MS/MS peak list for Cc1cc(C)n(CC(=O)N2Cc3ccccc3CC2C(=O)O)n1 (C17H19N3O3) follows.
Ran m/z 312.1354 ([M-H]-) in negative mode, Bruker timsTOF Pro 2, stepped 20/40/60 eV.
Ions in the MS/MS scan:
mz <- c(95.062, 105.071, 107.061, 130.066, 135.056, 158.062, 176.072, 268.146, 312.136)
intensity <- c(38, 3, 7, 6, 35, 6, 100, 67, 36)
ion <- c("C5H7N2-", "C8H9-", "C6H7N2-", "C9H8N-", "C7H7N2O-", "C10H8NO-", "C10H10NO2-", "C16H18N3O-", "C17H18N3O3-")
